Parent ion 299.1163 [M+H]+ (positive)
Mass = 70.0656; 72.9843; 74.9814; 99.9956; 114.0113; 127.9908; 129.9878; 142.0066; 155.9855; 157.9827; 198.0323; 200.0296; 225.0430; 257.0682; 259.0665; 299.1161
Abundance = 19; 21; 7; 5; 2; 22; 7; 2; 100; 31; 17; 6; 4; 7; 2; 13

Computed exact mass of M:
298.1084
Proposed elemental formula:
C14H19ClN2O3
Molecular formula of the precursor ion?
C14H20ClN2O3+
Please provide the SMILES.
COCC1CCN1C(=O)c1cnc(OC(C)C)c(Cl)c1
Instrument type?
Bruker timsTOF Pro 2
Which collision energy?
stepped 20/40/60 eV
Collision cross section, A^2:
172.0
